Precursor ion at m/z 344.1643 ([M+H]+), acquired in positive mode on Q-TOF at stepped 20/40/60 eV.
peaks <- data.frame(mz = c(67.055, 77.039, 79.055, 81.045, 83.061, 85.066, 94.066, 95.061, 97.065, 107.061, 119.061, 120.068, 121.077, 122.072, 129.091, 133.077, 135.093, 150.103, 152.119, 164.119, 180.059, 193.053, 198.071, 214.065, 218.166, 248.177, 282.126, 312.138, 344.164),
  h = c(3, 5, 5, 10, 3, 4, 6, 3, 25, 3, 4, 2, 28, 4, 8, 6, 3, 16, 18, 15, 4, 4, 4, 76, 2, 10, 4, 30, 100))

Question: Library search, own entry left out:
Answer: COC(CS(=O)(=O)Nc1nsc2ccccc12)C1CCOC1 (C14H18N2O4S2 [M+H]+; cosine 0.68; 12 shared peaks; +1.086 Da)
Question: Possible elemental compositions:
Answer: C15H25N3O4S (+1.3 ppm), C16H21N7S (-2.6 ppm), C16H18FN7O (+3.9 ppm), C12H24ClF2N5O2 (-4.8 ppm); 50 CHNOPSFCl formulas within 10 ppm
Question: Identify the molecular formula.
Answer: C15H25N3O4S
Question: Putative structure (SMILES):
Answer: C(CS(=O)(=O)N1CCCC(c2ccn[nH]2)C1)(OC)C1CCOC1
